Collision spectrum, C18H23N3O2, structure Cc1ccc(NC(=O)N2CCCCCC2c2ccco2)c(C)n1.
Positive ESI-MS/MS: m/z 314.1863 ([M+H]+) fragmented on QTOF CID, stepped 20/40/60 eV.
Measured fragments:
81.0339:3[C5H5O+] 121.0763:11[C7H9N2+] 149.0714:100[C8H9N2O+] 166.1231:7[C10H16NO+] 314.1866:20[C18H24N3O2+]
Collision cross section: 177.2
